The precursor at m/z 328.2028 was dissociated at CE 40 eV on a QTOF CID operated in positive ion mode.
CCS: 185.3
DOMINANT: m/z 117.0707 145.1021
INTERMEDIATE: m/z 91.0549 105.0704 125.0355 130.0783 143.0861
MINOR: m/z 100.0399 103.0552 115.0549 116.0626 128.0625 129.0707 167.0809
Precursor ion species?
[M+H]+
Exact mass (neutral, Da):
327.1947
Parent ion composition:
C19H26N3O2+
What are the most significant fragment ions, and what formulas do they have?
145.1021 C11H13+, 117.0707 C9H9+, 91.0549 C7H7+
Looking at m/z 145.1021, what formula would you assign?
C11H13+
Interpret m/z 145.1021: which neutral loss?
C8H13N3O2
List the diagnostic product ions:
91.0549 = benzyl/tropylium
Anyone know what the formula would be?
C19H25N3O2
Ring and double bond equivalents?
9
Moieties:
amide, benzene ring
Best-matching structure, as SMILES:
CC(C)c1noc(CCC(=O)NC2CCCCc3ccccc32)n1
